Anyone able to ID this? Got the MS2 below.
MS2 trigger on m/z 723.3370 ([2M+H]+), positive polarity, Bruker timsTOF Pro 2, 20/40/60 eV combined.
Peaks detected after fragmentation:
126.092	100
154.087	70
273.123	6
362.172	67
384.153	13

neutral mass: 361.1638
precursor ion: C36H47N6O10+
fragments: 362.172 C18H24N3O5+, 273.123 C15H17N2O3+, 154.087 C8H12NO2+, 126.092 C7H12NO+
formula: C18H23N3O5
rdbe: 9
groups: ester; amide; lactam; methoxy; benzene ring
smiles: COC(=O)CNC(=O)c1cccc(NC(=O)C(CC)N2CCCC2=O)c1
